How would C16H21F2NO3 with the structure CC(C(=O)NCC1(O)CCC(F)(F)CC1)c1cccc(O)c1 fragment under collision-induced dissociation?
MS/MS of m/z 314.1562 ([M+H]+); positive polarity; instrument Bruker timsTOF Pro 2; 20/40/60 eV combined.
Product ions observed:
strong (>30%): 121.0653 [C8H9O+] 296.1466 [C16H20F2NO2+] 276.1399 [C16H19FNO2+]
medium (5-30%): 91.0551 111.0609 [C7H8F+] 77.0393 103.0549 [C5H8FO+] 109.0454 [C4H7F2O+] 108.0812 [C7H10N+] 166.0867 [C9H12NO2+] 148.0937 [C7H12F2N+] 93.0708 128.0878 [C7H11FN+] 150.0917 [C9H12NO+]
weak (<5%): 256.1339 95.0301
Ion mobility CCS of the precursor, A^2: 174.1
